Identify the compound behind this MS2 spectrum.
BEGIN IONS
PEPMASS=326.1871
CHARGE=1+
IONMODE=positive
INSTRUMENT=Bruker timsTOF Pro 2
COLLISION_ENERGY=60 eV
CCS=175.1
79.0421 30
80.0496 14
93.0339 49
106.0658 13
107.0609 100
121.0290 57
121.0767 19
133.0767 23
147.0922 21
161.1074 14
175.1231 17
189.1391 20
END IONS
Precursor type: [M+H]+
So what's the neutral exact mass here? 325.1790
Elemental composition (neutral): C19H23N3O2
Count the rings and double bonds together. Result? 10
Any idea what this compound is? 3-hydroxy-N-{2-[1-(pyridin-4-yl)piperidin-4-yl]ethyl}benzamide
Any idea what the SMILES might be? O=C(NCCC1CCN(c2ccncc2)CC1)c1cccc(O)c1
